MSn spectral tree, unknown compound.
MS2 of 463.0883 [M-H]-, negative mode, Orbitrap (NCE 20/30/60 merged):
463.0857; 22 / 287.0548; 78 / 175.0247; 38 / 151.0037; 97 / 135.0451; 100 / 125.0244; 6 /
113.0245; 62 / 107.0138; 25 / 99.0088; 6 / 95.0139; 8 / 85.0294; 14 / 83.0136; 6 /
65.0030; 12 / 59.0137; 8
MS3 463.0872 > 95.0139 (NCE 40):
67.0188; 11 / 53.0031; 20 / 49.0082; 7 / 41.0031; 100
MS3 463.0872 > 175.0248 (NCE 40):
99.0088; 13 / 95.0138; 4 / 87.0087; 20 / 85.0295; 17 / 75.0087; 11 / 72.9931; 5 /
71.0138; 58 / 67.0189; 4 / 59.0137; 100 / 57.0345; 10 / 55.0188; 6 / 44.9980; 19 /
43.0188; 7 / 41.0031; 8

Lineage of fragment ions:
C21H19O12- -(C16H16O10)-> C5H3O2-
C21H19O12- -(C15H12O6)-> C6H7O6-
Question: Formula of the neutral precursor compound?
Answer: C21H20O12
Question: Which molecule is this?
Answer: Eriodictyol 7-O-glucuronide
Question: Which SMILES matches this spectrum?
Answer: O=C1CC(c2ccc(O)c(O)c2)Oc2cc(OC3OC(C(=O)O)C(O)C(O)C3O)cc(O)c21
Question: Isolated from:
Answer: Chrysanthemum x morifolium, Chrysanthemum indicum
